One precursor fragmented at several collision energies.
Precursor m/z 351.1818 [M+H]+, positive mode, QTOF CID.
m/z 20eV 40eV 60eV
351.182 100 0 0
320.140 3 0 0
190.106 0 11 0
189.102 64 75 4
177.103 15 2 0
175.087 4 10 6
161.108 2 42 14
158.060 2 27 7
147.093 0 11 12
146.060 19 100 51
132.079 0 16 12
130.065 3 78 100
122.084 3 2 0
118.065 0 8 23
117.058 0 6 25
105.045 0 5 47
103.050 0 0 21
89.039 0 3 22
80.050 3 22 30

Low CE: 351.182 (C20H23N4O2+) most intense. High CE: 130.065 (C9H8N+) most intense.
Question: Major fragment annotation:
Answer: 189.102 C11H13N2O+; 177.103 C10H13N2O+; 175.087 C10H11N2O+; 161.108 C10H13N2+; 158.060 C10H8NO+; 147.093 C9H11N2+; 146.060 C9H8NO+; 130.065 C9H8N+
Question: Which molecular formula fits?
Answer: C20H22N4O2
Question: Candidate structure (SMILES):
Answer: COc1cc(CNCC2CC(=O)N(C)C2c2ccncc2)ccc1C#N
